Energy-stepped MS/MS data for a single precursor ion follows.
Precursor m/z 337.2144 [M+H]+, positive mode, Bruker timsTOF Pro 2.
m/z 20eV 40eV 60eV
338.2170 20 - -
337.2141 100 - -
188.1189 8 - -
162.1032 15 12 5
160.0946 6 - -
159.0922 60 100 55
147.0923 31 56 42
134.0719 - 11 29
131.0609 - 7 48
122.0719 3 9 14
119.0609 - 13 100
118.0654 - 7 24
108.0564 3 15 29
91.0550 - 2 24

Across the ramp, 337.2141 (C19H25N6+) is the base peak at the low end and 119.0609 (C7H7N2+) at the high end.
Neutral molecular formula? C19H24N6
Structure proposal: CCn1c(CNC2CCN(c3ncccn3)CC2)nc2ccccc21
Which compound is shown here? N-[(1-ethyl-1H-1,3-benzodiazol-2-yl)methyl]-1-(pyrimidin-2-yl)piperidin-4-amine
